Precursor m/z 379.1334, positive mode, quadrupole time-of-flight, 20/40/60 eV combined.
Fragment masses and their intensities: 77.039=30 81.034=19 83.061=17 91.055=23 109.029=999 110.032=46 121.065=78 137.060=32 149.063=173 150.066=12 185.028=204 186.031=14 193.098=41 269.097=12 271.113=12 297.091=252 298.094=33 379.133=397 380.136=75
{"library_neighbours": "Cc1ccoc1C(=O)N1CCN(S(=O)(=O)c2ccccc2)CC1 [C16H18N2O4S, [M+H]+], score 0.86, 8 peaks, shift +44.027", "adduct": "[M+H]+", "candidate_formulas": "C18H22N2O5S (+3.1 ppm), C10H27ClN6O3S2 (-3.5 ppm), C24H17F3O (+7.9 ppm), C12H27FN2O6S2 (-8.8 ppm); 131 CHNOPSFCl formulas within 10 ppm", "formula": "C18H22N2O5S", "fragments": "297.091 C13H17N2O4S+; 185.028 C8H9O3S+; 109.029 C6H5O2+", "diagnostic_ions": "77.039 = phenyl", "smiles": "O=S(=O)(c1ccc(OCC)cc1)N1CCN(C(=O)c2occc2C)CC1"}
